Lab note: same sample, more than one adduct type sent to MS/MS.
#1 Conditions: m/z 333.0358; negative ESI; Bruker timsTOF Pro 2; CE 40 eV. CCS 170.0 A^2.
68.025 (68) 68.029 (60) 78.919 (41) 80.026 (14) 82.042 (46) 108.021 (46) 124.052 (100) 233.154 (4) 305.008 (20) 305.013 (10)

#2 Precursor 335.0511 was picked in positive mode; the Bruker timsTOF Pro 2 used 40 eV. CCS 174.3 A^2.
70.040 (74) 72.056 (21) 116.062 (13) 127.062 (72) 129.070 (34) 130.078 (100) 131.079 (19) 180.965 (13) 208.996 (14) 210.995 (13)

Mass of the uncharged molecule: 334.0431 from 333.0358 as [M-H]-; 334.0438 from 335.0511 as [M+H]+.
Suggest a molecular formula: C14H15BrN4O. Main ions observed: from the [M+H]+ precursor, 208.996 C10H10Br+, 130.078 C10H10+, 129.070 C10H9+, 127.062 C4H7N4O+, 70.040 C2H4N3+. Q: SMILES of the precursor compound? O=C(Cn1cncn1)NC1(c2cccc(Br)c2)CCC1.
